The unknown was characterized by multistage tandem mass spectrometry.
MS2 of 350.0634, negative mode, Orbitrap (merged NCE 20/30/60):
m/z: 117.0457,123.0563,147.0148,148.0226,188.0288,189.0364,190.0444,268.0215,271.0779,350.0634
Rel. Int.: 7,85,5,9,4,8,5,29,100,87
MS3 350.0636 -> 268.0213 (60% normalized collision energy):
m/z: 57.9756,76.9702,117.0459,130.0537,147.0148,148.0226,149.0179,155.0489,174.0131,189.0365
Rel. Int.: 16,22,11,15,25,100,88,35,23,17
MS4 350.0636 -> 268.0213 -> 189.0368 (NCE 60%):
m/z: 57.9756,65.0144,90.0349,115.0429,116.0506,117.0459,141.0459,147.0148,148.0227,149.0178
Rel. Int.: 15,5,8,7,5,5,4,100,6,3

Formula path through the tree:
C15H16N3O3S2- -(C5H6O)-> C10H10N3O2S2- -(CH3O2S)-> C9H7N3S-
adduct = [M-H]-
formula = C15H17N3O3S2
smiles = C=CCCC(=O)Nc1nc(-c2ccc(NS(C)(=O)=O)cc2)cs1
